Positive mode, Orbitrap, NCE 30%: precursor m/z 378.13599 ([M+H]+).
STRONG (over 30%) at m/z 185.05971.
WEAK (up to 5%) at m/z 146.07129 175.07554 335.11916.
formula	C20H16FN5O2
smiles	COc1ccc(C(=O)Nc2ccc(F)c(-n3nnnc3C)c2)c2ccccc12
